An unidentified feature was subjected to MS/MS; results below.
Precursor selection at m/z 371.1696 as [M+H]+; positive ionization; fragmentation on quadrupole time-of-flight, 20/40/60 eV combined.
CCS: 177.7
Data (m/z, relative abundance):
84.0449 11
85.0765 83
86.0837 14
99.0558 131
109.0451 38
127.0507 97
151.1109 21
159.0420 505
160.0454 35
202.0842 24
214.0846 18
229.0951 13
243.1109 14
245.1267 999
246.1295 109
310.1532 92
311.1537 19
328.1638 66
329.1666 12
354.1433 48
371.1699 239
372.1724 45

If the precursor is [M+H]+, then M = 371.1696 - 1.0073 = 370.1623 Da.
79 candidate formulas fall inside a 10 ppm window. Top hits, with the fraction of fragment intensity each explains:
C12H19FN10O3 -0.6 ppm, 96%
C13H31N4O2PS2 -0.8 ppm, 96%
C17H21F3N4O2 +1.8 ppm, 97%
C15H18N10O2 +2.4 ppm, 95%
C19H22N4O4 -4.8 ppm, 95%
Consensus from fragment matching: C17H21F3N4O2 (+1.8 ppm error, RDBE 8).
Observed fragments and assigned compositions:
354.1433 C17H19F3N3O2+, loss of ammonia (H3N)
328.1638 C16H21F3N3O+, loss of isocyanic acid (CHNO)
310.1532 C16H19F3N3+, loss of CH3NO2
245.1267 C12H16F3N2+, loss of C5H6N2O2
159.0420 C8H6F3+, loss of C9H16N4O2
127.0507 C5H7N2O2+, loss of C12H15F3N2
109.0451 C7H6F+, loss of C10H16F2N4O2
99.0558 C4H7N2O+, loss of C13H15F3N2O
85.0765 C4H9N2+, loss of C13H13F3N2O2
Here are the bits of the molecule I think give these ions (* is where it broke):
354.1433 *C(=O)NC1(C(=O)N2CCN(Cc3cccc(C(F)(F)F)c3)CC2)CC1
328.1638 *NC1(C(=O)N2CCN(Cc3cccc(C(F)(F)F)c3)CC2)CC1
245.1267 *N1CCN(Cc2cccc(C(F)(F)F)c2)CC1
159.0420 *Cc1cccc(C(F)(F)F)c1
Output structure C1CN(C(=O)C2(NC(N)=O)CC2)CCN1Cc1cccc(C(F)(F)F)c1, formula C17H21F3N4O2.
